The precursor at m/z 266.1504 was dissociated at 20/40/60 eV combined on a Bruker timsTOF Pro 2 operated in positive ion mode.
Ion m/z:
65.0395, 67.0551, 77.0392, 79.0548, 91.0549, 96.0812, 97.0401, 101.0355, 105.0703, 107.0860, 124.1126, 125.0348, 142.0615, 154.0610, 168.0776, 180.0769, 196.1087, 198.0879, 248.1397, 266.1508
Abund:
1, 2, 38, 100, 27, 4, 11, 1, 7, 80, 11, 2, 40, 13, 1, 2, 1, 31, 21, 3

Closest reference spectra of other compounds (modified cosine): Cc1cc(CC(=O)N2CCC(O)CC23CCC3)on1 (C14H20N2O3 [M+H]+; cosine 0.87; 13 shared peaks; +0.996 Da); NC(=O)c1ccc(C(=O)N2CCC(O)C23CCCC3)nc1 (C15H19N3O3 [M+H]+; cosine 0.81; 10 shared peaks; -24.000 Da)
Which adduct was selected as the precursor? [M+H]+
Candidate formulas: C13H19N3O3 (+1.8 ppm), C10H20FN3O4 (-2.5 ppm), C8H20ClN7O (+5.0 ppm), C12H24ClNO3 (-5.1 ppm), C7H20N7O2P (+5.7 ppm); 10 CHNOPSFCl formulas within 10 ppm
Which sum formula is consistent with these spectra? C13H19N3O3
What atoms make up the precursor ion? C13H20N3O3+
What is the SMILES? Cc1nonc1CC(=O)N1CCC(O)CC12CCC2
